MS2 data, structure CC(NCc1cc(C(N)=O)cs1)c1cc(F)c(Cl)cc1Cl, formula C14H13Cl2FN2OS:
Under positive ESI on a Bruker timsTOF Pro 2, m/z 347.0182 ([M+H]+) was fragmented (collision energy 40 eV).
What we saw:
mz: [85.0107,97.0110,112.0220,113.0060,120.0377,128.0165,140.0170,155.0063,157.0428,190.9833]
i: [6,7,3,52,2,3,100,9,3,11]
ion: ["C4H5S+","C5H5S+","C5H6NS+","C5H5OS+","C8H5F+","C5H6NOS+","C6H6NOS+","C8H5ClF+","C6H9N2OS+",null]
Collision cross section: 177.7
